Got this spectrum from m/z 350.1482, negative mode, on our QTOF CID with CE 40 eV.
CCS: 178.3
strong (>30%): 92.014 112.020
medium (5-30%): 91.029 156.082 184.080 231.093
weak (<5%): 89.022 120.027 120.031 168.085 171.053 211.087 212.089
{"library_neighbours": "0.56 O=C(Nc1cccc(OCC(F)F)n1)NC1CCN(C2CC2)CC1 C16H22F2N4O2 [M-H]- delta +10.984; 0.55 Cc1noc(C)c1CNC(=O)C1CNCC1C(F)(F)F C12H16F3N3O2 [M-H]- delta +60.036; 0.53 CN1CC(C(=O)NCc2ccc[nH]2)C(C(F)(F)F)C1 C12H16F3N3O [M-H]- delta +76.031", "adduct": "[M-H]-", "neutral_mass": "351.1558", "candidate_formulas": "C18H20F3N3O (-1.1 ppm), C9H23F2N5O7 (-3.1 ppm), C15H22ClN7O (-5.6 ppm), C17H25ClF3NO (-6.3 ppm); 51 CHNOPSFCl formulas within 10 ppm", "formula": "C18H20F3N3O", "smiles": "O=C(NCc1ccc[nH]1)C1CN(Cc2ccccc2)CC1C(F)(F)F"}
